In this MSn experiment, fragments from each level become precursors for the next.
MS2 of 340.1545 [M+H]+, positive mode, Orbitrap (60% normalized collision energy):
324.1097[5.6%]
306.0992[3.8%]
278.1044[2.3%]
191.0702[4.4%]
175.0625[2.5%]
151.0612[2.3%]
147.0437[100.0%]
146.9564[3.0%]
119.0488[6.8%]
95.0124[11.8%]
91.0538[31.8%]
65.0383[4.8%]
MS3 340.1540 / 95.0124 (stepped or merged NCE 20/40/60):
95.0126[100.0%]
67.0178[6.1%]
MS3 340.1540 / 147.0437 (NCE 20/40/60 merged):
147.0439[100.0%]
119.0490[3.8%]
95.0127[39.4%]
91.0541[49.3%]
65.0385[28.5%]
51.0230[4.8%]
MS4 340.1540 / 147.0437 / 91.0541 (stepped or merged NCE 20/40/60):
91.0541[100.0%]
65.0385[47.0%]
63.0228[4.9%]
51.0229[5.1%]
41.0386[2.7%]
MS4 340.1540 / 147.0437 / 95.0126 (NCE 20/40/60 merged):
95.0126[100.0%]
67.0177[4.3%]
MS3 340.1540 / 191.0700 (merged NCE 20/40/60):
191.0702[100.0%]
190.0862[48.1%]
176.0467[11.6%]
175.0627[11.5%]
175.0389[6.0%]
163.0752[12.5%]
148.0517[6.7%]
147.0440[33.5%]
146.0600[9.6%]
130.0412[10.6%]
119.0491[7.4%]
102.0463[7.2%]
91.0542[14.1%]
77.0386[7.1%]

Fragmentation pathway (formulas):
C20H22NO4+, minus C11H15NO2 gives C9H7O2+, minus C2O2 gives C7H7+
C20H22NO4+, minus C11H15NO2 gives C9H7O2+, minus C4H4 gives C5H3O2+
Formula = C20H21NO4
Smiles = CC(C)c1ccc(OCC(=O)NCc2ccc(-c3ccco3)o2)cc1
